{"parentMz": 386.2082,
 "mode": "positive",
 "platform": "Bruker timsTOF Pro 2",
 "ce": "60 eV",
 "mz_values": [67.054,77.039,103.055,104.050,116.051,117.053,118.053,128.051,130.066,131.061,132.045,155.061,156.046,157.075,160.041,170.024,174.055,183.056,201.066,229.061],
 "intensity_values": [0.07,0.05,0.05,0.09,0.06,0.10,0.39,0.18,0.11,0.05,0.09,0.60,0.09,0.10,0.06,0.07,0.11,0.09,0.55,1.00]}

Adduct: [M+H]+
Neutral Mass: 385.2002
Formula: C21H27N3O4
Fragments: 229.061 C12H9N2O3+, 201.066 C11H9N2O2+, 183.056 C11H7N2O+, 155.061 C10H7N2+, 132.045 C8H6NO+
Name: 1-[4-({[1-(2-methoxyethyl)cyclopentyl]methyl}carbamoyl)phenyl]-5-methyl-1H-pyrazole-4-carboxylic acid
Smiles: c1cc(C(=O)NCC2(CCOC)CCCC2)ccc1-n1ncc(C(=O)O)c1C
